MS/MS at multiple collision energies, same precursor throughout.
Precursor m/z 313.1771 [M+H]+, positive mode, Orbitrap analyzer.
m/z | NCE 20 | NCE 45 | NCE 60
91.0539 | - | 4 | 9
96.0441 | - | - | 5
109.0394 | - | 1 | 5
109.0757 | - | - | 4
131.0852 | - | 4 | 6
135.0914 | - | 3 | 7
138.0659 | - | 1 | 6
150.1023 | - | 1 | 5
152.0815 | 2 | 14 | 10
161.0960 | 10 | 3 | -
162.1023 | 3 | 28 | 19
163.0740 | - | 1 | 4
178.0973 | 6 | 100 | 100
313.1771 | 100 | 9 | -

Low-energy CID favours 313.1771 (C16H21N6O+), whereas high-energy CID favours 178.0973 (C9H12N3O+).
Question: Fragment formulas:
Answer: 178.0973 C9H12N3O+; 162.1023 C9H12N3+; 152.0815 C7H10N3O+
Question: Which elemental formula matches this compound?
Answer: C16H20N6O
Question: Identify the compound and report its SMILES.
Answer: COc1ccnc(N2CCN(c3cc(C4CC4)ncn3)CC2)n1
